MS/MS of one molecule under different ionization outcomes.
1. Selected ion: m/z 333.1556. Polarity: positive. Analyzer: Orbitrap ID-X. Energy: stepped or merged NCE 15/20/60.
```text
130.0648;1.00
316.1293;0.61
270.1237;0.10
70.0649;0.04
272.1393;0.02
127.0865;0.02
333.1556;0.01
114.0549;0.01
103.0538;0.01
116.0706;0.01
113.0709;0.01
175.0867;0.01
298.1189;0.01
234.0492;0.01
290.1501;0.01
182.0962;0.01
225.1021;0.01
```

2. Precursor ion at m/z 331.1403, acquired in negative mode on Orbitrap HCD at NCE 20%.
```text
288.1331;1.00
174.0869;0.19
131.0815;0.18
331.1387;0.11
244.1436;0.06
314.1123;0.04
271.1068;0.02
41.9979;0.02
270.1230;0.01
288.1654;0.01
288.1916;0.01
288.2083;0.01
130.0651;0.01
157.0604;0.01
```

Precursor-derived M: 332.1483 from 333.1556 as [M+H]+, 332.1476 from 331.1403 as [M-H]-.
FORMULA: C16H20N4O4
FRAGMENTS: from the [M+H]+ precursor, 316.1293 C16H18N3O4+, 270.1237 C15H16N3O2+, 130.0648 C9H8N+, 70.0649 C4H8N+
CLASS: Carboxylic acids and derivatives / Amino acids, peptides, and analogues
SMILES: NC(=O)NCCCC(NC(=O)Cn1ccc2ccccc21)C(=O)O
NAME: EiM08-11096
